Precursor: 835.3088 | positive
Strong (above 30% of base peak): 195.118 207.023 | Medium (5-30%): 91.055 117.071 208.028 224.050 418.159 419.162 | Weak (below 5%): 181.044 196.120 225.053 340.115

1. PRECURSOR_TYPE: [2M+H]+
2. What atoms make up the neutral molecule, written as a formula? C24H23N3O2S
3. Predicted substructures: amide, benzene ring, thiophene, pyrimidine
4. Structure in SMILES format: Cc1c(C(=O)NCC(C)(c2ccccc2)c2ccccc2)sc2ncn(C)c(=O)c12
5. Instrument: Bruker timsTOF Pro 2
6. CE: 60 eV
7. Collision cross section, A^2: 288.9
